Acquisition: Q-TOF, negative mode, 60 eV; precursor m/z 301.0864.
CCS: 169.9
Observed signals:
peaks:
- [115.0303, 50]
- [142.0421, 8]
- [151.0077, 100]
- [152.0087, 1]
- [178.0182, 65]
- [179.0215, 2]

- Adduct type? [M-H]-
- Neutral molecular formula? C15H15ClN4O
- Give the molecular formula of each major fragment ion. 178.0182 C8H5ClN3-
- Translate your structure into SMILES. Cc1noc(C)c1C(C)Nc1cnc2cc(Cl)ccc2n1
